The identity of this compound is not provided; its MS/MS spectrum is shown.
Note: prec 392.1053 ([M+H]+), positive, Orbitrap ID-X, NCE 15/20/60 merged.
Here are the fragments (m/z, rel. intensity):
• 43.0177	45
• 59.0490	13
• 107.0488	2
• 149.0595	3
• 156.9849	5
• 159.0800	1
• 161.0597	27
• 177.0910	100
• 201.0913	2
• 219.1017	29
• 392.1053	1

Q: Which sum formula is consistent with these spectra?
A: C20H19ClFNO4
Q: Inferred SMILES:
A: C1(O)C(NC(=O)c2ccc(F)c(Cl)c2)c2cc(C(C)=O)ccc2OC1(C)C
Q: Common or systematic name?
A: Tonabersat
